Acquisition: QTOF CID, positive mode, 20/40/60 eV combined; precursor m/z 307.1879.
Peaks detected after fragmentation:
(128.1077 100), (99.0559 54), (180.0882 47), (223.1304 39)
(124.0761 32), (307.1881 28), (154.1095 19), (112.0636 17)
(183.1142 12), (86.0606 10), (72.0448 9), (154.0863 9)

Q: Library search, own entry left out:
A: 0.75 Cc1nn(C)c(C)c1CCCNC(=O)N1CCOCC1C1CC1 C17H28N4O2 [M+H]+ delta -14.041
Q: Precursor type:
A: [M+H]+
Q: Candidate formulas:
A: C14H22N6O2 (+0.7 ppm), C14H30N2OS2 (+2.2 ppm), C19H27FS (-3.7 ppm), C18H26O4 (-8.1 ppm); 19 CHNOPSFCl formulas within 10 ppm
Q: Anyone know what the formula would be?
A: C14H22N6O2
Q: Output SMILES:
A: O=C(NCc1nnnn1CC1CC1)N1CCOCC1C1CC1
